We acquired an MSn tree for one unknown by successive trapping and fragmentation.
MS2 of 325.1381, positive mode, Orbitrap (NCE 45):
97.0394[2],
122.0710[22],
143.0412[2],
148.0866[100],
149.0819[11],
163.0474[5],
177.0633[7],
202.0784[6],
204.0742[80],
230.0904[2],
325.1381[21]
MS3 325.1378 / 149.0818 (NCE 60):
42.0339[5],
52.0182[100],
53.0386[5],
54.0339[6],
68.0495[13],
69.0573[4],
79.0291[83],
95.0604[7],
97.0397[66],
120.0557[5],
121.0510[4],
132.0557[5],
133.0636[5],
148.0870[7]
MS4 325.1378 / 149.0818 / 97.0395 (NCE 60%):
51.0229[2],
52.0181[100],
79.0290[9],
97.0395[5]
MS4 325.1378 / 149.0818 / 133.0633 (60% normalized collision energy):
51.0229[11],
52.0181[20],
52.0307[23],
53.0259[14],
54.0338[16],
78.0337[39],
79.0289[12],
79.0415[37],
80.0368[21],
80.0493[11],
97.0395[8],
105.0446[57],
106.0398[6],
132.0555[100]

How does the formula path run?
C14H16F3N6+, minus C7H7F3N2 gives C7H9N4+, minus H2N gives C7H7N3+
1. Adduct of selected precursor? [M+H]+
2. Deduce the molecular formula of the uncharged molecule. C14H15F3N6
3. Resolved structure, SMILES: FC(F)(F)c1cc(N2CCN(c3cnccn3)CC2)nc(C)n1
